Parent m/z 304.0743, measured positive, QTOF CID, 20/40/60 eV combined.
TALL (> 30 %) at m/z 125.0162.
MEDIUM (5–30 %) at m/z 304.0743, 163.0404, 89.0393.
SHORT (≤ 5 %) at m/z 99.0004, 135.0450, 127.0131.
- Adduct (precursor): [M+H]+
- Peak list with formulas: 163.0404 C9H7O3+; 125.0162 C7H6Cl+; 89.0393 C7H5+
- Suggest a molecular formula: C16H14ClNO3
- how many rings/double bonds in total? 10
- 2D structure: COC(=O)c1cccc(C(=O)NCc2ccccc2Cl)c1
